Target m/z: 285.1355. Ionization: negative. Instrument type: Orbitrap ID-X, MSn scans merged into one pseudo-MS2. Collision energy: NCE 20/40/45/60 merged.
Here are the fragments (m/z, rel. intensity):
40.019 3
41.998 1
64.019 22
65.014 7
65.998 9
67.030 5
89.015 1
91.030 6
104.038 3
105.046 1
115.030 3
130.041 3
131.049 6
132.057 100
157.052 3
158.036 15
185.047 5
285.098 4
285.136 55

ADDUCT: [M-H]-
NEUTRAL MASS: 286.1430
PRECURSOR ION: C15H17N4O2-
FRAGMENTS: 185.047 C9H5N4O-; 158.036 C8H4N3O-; 132.057 C7H6N3-; 131.049 C7H5N3-; 64.019 C4H2N-
FORMULA: C15H18N4O2
RDBE: 9
GROUPS: amide; pyridine; pyrazole
SMILES: CC1(C)OCC2CC21NC(=O)c1cnn2ccc(N)cc12
